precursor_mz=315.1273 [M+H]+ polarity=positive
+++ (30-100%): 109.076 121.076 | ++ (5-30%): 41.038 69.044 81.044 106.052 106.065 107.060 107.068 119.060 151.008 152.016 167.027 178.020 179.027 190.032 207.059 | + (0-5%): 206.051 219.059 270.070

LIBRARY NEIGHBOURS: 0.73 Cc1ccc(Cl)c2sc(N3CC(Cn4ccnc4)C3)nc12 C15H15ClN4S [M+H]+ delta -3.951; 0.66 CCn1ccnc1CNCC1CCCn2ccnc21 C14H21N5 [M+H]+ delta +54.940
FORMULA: C16H18N4OS
GROUPS: benzene ring; imidazole; thiazole
SMILES: CCOc1ccc2nc(N3CC(Cn4ccnc4)C3)sc2c1
INSTRUMENT: Orbitrap ID-X
COLLISION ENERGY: 60% (normalized)
